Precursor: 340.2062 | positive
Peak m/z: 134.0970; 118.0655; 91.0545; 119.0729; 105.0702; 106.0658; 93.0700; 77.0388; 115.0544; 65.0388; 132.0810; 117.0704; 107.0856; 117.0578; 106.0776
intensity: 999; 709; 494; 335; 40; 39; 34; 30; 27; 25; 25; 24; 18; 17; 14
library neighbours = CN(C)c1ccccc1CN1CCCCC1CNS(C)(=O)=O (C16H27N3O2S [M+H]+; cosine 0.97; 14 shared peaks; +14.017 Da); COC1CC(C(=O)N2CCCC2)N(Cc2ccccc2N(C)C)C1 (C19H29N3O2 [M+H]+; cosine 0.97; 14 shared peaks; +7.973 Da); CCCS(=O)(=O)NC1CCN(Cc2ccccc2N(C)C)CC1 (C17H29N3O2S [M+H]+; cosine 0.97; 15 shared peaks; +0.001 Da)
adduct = [M+H]+
neutral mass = 339.1980
formula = C17H29N3O2S
precursor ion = C17H30N3O2S+
diagnostic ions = 91.0545 = benzyl/tropylium; 77.0388 = phenyl
groups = tertiary amine, aniline nitrogen, sulfonamide, benzene ring, piperidine
smiles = CN(C)c1ccccc1CN1CCCCC1CCNS(C)(=O)=O
instrument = Bruker timsTOF Pro 2
collision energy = 60 eV
ccs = 175.2
